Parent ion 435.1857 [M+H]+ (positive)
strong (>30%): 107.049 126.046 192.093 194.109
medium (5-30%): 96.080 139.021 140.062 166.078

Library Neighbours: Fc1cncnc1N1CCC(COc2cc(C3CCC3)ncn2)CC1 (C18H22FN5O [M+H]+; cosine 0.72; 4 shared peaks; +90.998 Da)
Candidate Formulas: C21H27FN4O3S (-0.8 ppm), C21H33ClFO4P (-1.1 ppm), C13H29ClF2N8O2S (-1.5 ppm), C24H26N4O2S (+1.8 ppm); 88 CHNOPSFCl formulas within 5 ppm
Formula: C21H27FN4O3S
Fragments: 194.109 C10H13FN3+; 192.093 C10H11FN3+; 107.049 C7H7O+
Smiles: CC(C)S(=O)(=O)c1ccc(CC(=O)NCC2CCN(c3ncc(F)cn3)CC2)cc1
Instrument: Orbitrap ID-X
Collision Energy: NCE 60
